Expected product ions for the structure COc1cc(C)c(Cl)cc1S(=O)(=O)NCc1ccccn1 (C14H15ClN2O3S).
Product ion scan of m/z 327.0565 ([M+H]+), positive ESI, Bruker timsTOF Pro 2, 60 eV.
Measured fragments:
      Mass   height %
    77.039         28
    89.039         67
    91.054         57
    92.050         69
    99.000         35
   112.008         38
   125.016        100
Collision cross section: 174.1
